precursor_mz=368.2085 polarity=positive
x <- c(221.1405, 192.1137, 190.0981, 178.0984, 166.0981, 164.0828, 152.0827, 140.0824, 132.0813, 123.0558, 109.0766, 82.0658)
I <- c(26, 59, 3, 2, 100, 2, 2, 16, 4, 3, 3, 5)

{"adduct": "[M+H]+", "neutral_mass": "367.2008", "candidate_formulas": "C20H25N5O2 (+1.1 ppm), C17H31F2NO3S (+5.3 ppm), C18H35Cl2NO2 (-8.9 ppm), C25H25N3 (-9.9 ppm); 35 CHNOPSFCl formulas within 10 ppm", "formula": "C20H25N5O2", "precursor_ion": "C20H26N5O2+", "fragments": "221.1405 C11H17N4O+, 192.1137 C10H14N3O+, 190.0981 C10H12N3O+, 166.0981 C8H12N3O+, 140.0824 C6H10N3O+, 132.0813 C9H10N+, 123.0558 C6H7N2O+, 82.0658 C5H8N+", "smiles": "COc1cc(C)nc(N2CCN(CC(=O)N3CCc4ccccc43)CC2)n1", "instrument": "Bruker timsTOF Pro 2", "collision_energy": "40 eV", "ccs": "196.8"}
